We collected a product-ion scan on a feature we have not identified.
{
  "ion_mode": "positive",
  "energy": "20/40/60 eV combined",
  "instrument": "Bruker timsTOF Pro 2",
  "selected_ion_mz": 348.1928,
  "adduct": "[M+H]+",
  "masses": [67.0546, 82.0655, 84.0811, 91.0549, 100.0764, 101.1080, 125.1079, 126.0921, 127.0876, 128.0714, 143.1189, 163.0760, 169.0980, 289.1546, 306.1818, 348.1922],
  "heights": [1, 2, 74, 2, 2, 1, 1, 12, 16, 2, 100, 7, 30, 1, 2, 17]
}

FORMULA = C18H25N3O4
SMILES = CC(=O)NC1CCCN(C(=O)NCCc2ccc3c(c2)OCCO3)C1
